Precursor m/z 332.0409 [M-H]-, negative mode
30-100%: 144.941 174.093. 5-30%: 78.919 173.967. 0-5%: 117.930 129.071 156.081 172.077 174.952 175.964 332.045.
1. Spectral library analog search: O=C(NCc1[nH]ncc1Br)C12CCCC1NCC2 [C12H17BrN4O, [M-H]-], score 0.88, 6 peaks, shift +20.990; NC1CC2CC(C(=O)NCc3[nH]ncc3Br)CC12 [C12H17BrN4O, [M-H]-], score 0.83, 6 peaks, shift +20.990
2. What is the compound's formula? C15H16BrN3O
3. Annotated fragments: 174.093 C11H12NO-, 173.967 C4H5BrN3-, 156.081 C11H10N-, 144.941 C3H2BrN2-, 129.071 C10H9-, 78.919 Br-
4. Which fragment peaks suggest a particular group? 78.919 = bromide
5. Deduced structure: O=C(NCc1[nH]ncc1Br)C1CCc2ccccc2C1
6. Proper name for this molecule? N-[(4-bromo-1H-pyrazol-5-yl)methyl]-1,2,3,4-tetrahydronaphthalene-2-carboxamide
7. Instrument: Bruker timsTOF Pro 2
8. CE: 40 eV
9. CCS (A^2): 176.2
